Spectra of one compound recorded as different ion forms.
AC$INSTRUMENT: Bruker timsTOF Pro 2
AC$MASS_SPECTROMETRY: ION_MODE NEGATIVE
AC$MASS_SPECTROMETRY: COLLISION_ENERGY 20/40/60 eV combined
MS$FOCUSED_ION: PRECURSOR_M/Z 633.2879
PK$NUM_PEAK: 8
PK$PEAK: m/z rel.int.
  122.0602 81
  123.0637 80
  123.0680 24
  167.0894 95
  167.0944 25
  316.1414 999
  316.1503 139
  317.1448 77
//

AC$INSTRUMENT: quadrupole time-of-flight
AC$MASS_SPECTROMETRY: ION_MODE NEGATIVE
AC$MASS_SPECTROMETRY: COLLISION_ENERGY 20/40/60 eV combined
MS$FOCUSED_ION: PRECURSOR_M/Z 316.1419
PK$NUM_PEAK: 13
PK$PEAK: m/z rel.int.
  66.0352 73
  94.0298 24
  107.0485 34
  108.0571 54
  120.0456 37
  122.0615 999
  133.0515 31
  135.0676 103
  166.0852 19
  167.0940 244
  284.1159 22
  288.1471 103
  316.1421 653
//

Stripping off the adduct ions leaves 317.1476 from 633.2879 as [2M-H]-; 317.1492 from 316.1419 as [M-H]-.
FORMULA: C15H19N5O3
FRAGMENTS: from the [M-H]- precursor, 288.1471 C14H18N5O2-, 167.0940 C7H11N4O-, 135.0676 C6H7N4-, 122.0615 C7H8NO-, 66.0352 C4H4N-
SMILES: COC1CN(C(=O)c2noc3c2CCCC3)CC1c1c[nH]nn1
